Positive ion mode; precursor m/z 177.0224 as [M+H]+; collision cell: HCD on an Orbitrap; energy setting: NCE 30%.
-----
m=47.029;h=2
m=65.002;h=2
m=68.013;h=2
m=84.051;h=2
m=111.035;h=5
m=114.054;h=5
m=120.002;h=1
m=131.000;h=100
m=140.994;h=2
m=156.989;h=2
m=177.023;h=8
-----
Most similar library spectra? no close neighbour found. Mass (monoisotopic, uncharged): 176.0153. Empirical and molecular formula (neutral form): C6H6ClFN2O. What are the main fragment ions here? 131.000 C4H4ClN2O+; 111.035 C5H4FN2+. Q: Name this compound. 3-Chloro-5-(2-fluoroethoxy)pyridazine. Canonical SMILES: FCCOc1cnnc(Cl)c1.
